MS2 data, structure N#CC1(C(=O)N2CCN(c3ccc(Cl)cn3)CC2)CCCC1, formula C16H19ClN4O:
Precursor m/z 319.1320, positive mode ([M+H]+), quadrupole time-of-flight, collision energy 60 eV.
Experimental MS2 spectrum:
- +++ [30-100%]: 111.995 [C5H3ClN+]	129.022 [C5H6ClN2+]	153.022 [C7H6ClN2+]	155.038 [C7H8ClN2+]
- ++ [5-30%]: 67.055 [C5H7+]	76.019 [C5H2N+]	94.066 [C6H8N+]	114.011 [C5H5ClN+]	119.061 [C7H7N2+]	128.027	141.022 [C6H6ClN2+]	167.037 [C8H8ClN2+]
Ion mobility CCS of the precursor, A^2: 168.8
